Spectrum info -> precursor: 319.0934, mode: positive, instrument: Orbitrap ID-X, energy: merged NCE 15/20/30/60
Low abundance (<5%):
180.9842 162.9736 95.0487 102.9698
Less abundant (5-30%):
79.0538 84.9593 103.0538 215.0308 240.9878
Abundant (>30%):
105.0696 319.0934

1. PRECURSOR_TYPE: [M+H]+
2. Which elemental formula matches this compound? C16H18N2OS2
3. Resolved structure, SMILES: CSc1nc2c(c(=O)n1CCc1ccccc1)SC(C)C2
